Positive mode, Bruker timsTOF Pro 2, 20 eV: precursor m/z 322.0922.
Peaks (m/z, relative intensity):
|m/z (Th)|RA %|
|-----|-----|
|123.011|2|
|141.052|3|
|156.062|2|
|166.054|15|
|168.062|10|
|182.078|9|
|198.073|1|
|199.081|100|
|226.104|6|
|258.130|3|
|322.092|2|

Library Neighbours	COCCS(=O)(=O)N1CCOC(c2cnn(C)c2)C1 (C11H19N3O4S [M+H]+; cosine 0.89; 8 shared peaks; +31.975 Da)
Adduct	[M+H]+
Candidate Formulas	C13H17F2NO4S (+0.9 ppm), C11H19F4NOS2 (+1.6 ppm), C13H15ClF3N3O (-2.0 ppm), C10H17Cl2N7O (-7.0 ppm), C13H18ClF2N3S (-9.0 ppm); 62 CHNOPSFCl formulas within 10 ppm
Formula	C13H17F2NO4S
Rdbe	5
Smiles	COCCS(=O)(=O)N1CCOC(c2ccc(F)cc2F)C1
